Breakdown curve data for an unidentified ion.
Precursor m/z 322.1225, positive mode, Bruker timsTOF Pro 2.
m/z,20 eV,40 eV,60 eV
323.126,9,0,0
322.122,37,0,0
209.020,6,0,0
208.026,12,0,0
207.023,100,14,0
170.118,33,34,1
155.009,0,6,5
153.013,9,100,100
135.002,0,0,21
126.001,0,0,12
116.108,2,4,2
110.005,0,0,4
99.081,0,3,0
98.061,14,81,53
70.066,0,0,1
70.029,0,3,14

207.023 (C9H7N2O2S+) rules the low-energy spectrum, and 153.013 (C6H5N2OS+) rules the high-energy one.
ADDUCT: [M+H]+
FRAGMENTS: 207.023 C9H7N2O2S+; 170.118 C9H16NO2+; 153.013 C6H5N2OS+; 135.002 C6H3N2S+; 98.061 C5H8NO+; 70.029 C3H4NO+
FORMULA: C15H19N3O3S
SMILES: CC1(C)COCCN1C(=O)CCn1cnc2sccc2c1=O
